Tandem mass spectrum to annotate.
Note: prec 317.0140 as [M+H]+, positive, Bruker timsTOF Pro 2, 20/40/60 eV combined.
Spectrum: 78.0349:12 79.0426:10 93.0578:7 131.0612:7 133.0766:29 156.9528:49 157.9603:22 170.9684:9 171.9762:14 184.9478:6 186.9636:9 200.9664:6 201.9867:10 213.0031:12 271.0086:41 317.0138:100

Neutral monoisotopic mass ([M+H]+): 317.0140 - 1.0073 = 316.0067 Da
Elemental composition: C11H13BrN2O4, +2.7 ppm, RDBE 6.
Fragment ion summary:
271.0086 C10H12BrN2O2+, loss of formic acid (or H2O + CO) (CH2O2)
213.0031 C8H10BrN2+, loss of C3H4O4
157.9603 C5H5BrN+, loss of C6H9NO4
156.9528 C5H4BrN+, loss of C6H10NO4
78.0349 C5H4N+, loss of C6H10BrNO4
Annotation: COCC(C)(NC(=O)c1ccncc1Br)C(=O)O, C11H13BrN2O4
